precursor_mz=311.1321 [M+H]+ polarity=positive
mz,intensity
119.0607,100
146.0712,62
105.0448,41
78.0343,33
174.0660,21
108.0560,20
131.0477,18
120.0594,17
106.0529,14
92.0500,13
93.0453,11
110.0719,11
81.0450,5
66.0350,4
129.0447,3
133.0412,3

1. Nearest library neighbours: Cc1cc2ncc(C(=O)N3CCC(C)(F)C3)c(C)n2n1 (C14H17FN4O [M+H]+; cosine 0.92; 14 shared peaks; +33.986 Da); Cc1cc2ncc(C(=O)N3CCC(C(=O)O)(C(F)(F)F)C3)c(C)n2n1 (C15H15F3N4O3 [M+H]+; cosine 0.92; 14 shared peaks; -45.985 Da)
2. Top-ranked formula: C14H16F2N4O2
3. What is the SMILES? Cc1cc2ncc(C(=O)N3CCOCC(F)(F)C3)c(C)n2n1
4. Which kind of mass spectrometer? Bruker timsTOF Pro 2
5. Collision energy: 60 eV
6. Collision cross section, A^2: 168.3
